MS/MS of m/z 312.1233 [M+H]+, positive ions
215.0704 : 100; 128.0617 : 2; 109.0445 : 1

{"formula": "C18H17NO4", "fragments": "215.0704 C13H11O3+", "groups": "ester, methoxy, secondary amine, benzene ring, furan", "smiles": "COC(=O)c1ccc(-c2ccc(CNCc3ccco3)o2)cc1", "name": "methyl 4-(5-{[(2-furylmethyl)amino]methyl}-2-furyl)benzoate", "instrument": "Orbitrap ID-X", "collision_energy": "30% (normalized)"}
